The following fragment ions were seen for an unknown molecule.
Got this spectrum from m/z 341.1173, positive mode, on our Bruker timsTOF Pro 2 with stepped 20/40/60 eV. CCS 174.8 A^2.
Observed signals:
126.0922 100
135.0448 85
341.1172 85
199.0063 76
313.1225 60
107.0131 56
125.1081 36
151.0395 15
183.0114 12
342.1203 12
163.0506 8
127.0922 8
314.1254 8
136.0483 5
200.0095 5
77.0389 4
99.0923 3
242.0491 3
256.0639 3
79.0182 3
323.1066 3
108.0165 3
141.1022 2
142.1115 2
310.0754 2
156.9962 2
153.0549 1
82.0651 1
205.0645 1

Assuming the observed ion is [M+H]+, M is 341.1173 - 1.0073 = 340.1100 Da.
Taking C15H20N2O5S from the 83 candidates at 10 ppm (+2.1 ppm error, RDBE 7).
Fragments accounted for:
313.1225 C14H21N2O4S+, loss of carbon monoxide (CO)
199.0063 C8H7O4S+, loss of C7H14N2O
183.0114 C8H7O3S+, loss of C7H14N2O2
135.0448 C8H7O2+, loss of C7H14N2O3S
126.0922 C7H12NO+, loss of C8H9NO4S
125.1081 C7H13N2+, loss of C8H8O5S
107.0131 C6H3O2+, loss of C9H18N2O3S
Substructures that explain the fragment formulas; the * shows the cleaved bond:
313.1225 *N(C)CCN(C(*)(C)C)S(=O)(=O)c1ccc2c(c1)OCCO2
199.0063 *S(=O)(=O)c1ccc2c(c1)OCCO2
135.0448 *c1ccc2c(c1)OCCO2
126.0922 *CCN(C)C(=O)C(*)(C)C
What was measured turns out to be CN1CCN(S(=O)(=O)c2ccc3c(c2)OCCO3)C(C)(C)C1=O, i.e. C15H20N2O5S.
